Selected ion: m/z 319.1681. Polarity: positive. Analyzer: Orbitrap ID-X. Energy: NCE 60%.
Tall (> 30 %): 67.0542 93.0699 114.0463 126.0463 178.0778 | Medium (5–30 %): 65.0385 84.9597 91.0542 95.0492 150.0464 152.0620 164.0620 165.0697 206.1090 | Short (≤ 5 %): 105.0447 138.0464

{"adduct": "[M+H]+", "candidate_formulas": "C15H19FN6O (+1.2 ppm), C12H20F2N6O2 (-2.4 ppm), C14H24ClFN4O (-4.5 ppm); 16 CHNOPSFCl formulas within 5 ppm", "formula": "C15H19FN6O", "smiles": "COCc1cn(C2CC3CCC(C2)N3c2ncc(F)cn2)nn1"}
